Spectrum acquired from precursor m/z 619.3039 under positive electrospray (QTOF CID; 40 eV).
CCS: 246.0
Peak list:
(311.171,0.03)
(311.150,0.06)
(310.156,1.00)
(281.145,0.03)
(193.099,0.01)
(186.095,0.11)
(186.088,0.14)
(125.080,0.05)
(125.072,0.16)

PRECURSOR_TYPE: [2M+H]+
What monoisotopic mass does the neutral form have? 309.1477
What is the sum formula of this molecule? C18H19N3O2
Assigned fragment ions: 310.156 C18H20N3O2+, 125.072 C6H9N2O+
Compound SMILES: Cn1cc(NC(=O)CCCc2c[nH]c3ccccc23)ccc1=O
Which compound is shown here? 4-(1H-indol-3-yl)-N-(1-methyl-6-oxo-1,6-dihydropyridin-3-yl)butanamide
